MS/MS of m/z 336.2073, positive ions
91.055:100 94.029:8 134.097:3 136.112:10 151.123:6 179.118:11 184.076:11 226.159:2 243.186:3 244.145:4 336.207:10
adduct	[M+H]+
neutral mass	335.1998
candidate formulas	C21H25N3O (+0.8 ppm), C13H26F5N3O (+1.3 ppm), C14H30N3O4P (+7.8 ppm); 20 CHNOPSFCl formulas within 10 ppm
formula	C21H25N3O
name	4-benzyl-8-(1H-pyrrole-3-carbonyl)-4,8-diazatricyclo[5.2.2.0,2,6]undecane
smiles	O=C(c1cc[nH]c1)N1CC2CCC1C1CN(Cc3ccccc3)CC21
instrument	Bruker timsTOF Pro 2
collision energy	40 eV
ccs	188.6
